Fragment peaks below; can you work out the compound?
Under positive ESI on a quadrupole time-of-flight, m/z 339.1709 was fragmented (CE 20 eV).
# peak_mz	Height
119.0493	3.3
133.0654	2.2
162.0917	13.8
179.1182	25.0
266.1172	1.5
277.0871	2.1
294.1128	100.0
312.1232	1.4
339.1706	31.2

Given [M+H]+, one obtains M = 339.1709 - 1.0073 = 338.1636 Da.
44 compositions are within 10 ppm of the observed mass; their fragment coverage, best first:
C13H22N8OS -0.3 ppm, 98%
C20H22N2O3 +1.7 ppm, 98%
C15H23ClN6O +4.2 ppm, 98%
C14H23N6O2P +4.8 ppm, 98%
C10H20F2N8O3 +2.9 ppm, 85%
Tied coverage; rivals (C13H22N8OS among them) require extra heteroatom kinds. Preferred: C20H22N2O3, +1.7 ppm, RDBE 11.
Major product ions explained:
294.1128 C18H16NO3+, loss of dimethylamine or ethylamine (C2H7N)
179.1182 C10H15N2O+, loss of C10H8O2
162.0917 C10H12NO+, loss of C10H11NO2
119.0493 C8H7O+, loss of C12H16N2O2
All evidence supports C20H22N2O3 with the connectivity CCNC(=O)c1cccc(CNC(=O)C2COc3ccccc3C2)c1.
Remember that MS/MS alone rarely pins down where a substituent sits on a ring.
